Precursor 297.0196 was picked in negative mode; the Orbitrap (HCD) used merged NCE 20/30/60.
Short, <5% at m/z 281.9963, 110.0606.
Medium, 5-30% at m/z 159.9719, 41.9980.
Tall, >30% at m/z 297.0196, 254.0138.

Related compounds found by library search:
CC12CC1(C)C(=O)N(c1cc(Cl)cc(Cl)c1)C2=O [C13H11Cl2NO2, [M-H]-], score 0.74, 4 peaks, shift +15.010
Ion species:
[M-H]-
Top-ranked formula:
C13H12Cl2N2O2
Precursor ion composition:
C13H11Cl2N2O2-
Exercise: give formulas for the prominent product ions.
254.0138 C12H10Cl2NO-; 159.9719 C6H4Cl2N-; 110.0606 C6H8NO-; 41.9980 CNO-
Structure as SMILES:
CC1(C2CC2)NC(=O)N(c2cc(Cl)cc(Cl)c2)C1=O
